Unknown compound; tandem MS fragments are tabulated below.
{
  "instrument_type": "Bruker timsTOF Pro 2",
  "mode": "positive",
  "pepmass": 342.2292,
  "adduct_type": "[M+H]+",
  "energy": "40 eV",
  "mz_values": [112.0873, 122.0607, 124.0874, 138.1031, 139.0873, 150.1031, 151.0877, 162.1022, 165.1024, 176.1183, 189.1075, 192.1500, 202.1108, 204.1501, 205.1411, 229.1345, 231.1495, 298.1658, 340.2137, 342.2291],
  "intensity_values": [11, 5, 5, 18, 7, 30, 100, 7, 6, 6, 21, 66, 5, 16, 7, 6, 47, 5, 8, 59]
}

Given [M+H]+, one obtains M = 342.2292 - 1.0073 = 341.2219 Da.
19 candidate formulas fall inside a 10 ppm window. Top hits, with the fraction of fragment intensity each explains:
C19H27N5O +1.1 ppm, 93%
C16H28FN5O2 -2.3 ppm, 81%
C17H32N3O2P -3.8 ppm, 78%
C16H31N5OS -8.8 ppm, 83%
Preferred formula C19H27N5O -- +1.1 ppm, RDBE 9, strongest fragment support.
Reading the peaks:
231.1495 C14H19N2O+, loss of C5H9N3
204.1501 C12H18N3+, loss of C7H10N2O
192.1500 C11H18N3+, loss of C8H10N2O
162.1022 C9H12N3+, loss of C10H16N2O
151.0877 C8H11N2O+, loss of C11H17N3
150.1031 C8H12N3+, loss of C11H16N2O
139.0873 C7H11N2O+, loss of C12H17N3
138.1031 C7H12N3+, loss of C12H16N2O
112.0873 C5H10N3+, loss of C14H18N2O
Explained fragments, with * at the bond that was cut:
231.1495 *C1CN(c2cc(CO)cc(C)n2)CC1C1CC1
204.1501 *CC(c1nc(C(C)C)n[nH]1)C(C*)C1CC1
139.0873 *N(*)c1cc(CO)cc(C)n1
138.1031 *CC(*)c1nc(C(C)C)n[nH]1
Result: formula C19H27N5O, SMILES Cc1cc(CO)cc(N2CC(c3nc(C(C)C)n[nH]3)C(C3CC3)C2)n1
